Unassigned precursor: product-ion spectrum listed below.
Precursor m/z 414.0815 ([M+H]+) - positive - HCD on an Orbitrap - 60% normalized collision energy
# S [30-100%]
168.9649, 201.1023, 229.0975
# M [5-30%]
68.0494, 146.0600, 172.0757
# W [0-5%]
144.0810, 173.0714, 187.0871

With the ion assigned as [M+H]+, the free molecule has mass 414.0815 - 1.0073 = 413.0742.
Elemental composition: C20H20BrN3O2, +0.8 ppm, RDBE 12.
Product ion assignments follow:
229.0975 C13H13N2O2+, loss of C7H8BrN
201.1023 C12H13N2O+, loss of C8H8BrNO
187.0871 C11H11N2O+, loss of C9H10BrNO
172.0757 C11H10NO+, loss of C9H11BrN2O
168.9649 C7H6Br+, loss of C13H15N3O2
146.0600 C9H8NO+, loss of C11H13BrN2O
68.0494 C4H6N+, loss of C16H15BrN2O2
What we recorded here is N-[(4-BROMOPHENYL)METHYL]-3-(3,8-DIMETHYL-4-OXO-3,4-DIHYDROQUINAZOLIN-2-YL)PROPANAMIDE, with formula C20H20BrN3O2 and SMILES Cc1cccc2c(=O)n(C)c(CCC(=O)NCc3ccc(Br)cc3)nc12.
